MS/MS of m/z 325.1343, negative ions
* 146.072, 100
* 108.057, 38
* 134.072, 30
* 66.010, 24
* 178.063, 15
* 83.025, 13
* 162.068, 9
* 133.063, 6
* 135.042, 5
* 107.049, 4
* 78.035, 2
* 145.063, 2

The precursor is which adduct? [M-H]-
Assigned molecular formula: C14H22N4O3S
Rings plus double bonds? 6
What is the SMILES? CC(C(=O)N1CCCCCC1)S(=O)(=O)c1n[nH]c(C2CC2)n1
Instrument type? Bruker timsTOF Pro 2
Energy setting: 60 eV
Collision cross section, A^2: 178.1
